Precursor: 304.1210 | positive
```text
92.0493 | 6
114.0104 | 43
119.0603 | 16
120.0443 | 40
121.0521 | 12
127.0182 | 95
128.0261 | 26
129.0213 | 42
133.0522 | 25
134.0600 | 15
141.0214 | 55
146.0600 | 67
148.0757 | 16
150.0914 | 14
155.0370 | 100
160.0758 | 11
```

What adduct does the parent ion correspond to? [M+H]+. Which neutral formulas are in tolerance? C16H18ClN3O (-0.4 ppm), C9H17F4N5S (-1.2 ppm), C8H22ClN5O3S (+1.8 ppm), C14H22FNOS2 (+3.4 ppm), C13H19ClFN3O2 (-4.2 ppm); 16 CHNOPSFCl formulas within 5 ppm. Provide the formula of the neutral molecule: C16H18ClN3O. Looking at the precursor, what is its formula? C16H19ClN3O+. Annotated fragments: 155.0370 C7H8ClN2+; 146.0600 C9H8NO+; 141.0214 C6H6ClN2+. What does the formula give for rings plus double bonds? 9. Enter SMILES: COc1ccccc1N1CCN(c2ccncc2Cl)CC1. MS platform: Orbitrap ID-X. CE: NCE 60.
